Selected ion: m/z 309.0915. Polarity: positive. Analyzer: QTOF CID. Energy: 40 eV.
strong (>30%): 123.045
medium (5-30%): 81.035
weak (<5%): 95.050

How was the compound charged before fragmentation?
[M+H]+
Write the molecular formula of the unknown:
C14H16N2O4S
Enter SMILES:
CCOC(=O)c1csc(CNC(=O)c2cc(C)oc2C)n1
Identify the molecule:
ethyl 2-{[(2,5-dimethylfuran-3-yl)formamido]methyl}-1,3-thiazole-4-carboxylate
